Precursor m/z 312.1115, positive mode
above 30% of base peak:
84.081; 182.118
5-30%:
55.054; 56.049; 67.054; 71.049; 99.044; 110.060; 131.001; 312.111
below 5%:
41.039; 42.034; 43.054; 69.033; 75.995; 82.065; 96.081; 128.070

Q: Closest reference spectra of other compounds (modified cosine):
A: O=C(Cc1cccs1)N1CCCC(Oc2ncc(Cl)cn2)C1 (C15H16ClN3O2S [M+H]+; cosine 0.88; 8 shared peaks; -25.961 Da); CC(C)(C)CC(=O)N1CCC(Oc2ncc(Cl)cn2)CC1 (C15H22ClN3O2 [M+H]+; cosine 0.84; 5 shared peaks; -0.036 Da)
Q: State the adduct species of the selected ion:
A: [M+H]+
Q: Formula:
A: C14H18ClN3O3
Q: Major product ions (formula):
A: 182.118 C10H16NO2+, 131.001 C4H4ClN2O+, 110.060 C6H8NO+, 84.081 C5H10N+, 71.049 C4H7O+, 67.054 C5H7+, 56.049 C3H6N+, 55.054 C4H7+
Q: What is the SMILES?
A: O=C(C1CCCO1)N1CCC(Oc2ncc(Cl)cn2)CC1
Q: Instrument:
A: Orbitrap ID-X, MSn scans merged into one pseudo-MS2
Q: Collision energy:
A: NCE 20/30/40/60 merged
